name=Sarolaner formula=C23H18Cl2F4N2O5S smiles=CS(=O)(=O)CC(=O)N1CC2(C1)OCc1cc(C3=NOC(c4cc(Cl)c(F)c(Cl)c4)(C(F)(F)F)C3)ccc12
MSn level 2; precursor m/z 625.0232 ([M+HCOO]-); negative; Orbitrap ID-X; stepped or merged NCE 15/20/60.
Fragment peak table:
93.0012 6 C2H5O2S-
148.0068 9
509.0123 4
579.0157 100 C23H17Cl2F4N2O5S-
